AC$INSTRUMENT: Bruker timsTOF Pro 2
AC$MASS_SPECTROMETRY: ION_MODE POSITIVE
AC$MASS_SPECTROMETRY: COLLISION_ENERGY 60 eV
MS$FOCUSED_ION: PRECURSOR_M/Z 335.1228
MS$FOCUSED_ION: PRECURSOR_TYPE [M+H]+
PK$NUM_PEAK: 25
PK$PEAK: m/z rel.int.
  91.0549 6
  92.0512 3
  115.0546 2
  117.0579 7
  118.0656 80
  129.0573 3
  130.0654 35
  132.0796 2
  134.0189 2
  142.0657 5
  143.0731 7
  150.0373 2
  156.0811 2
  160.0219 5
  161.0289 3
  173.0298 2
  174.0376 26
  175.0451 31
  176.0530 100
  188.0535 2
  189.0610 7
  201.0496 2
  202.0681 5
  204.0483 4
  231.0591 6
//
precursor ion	C17H20FN2O2S+
formula	C17H19FN2O2S
groups	amide, pyridine, thiophene
name	2-(fluoromethyl)-4-[5-(3-methylpyridin-4-yl)thiophene-2-carbonyl]-1,4-oxazepane
smiles	Cc1cnccc1-c1ccc(C(=O)N2CCCOC(CF)C2)s1
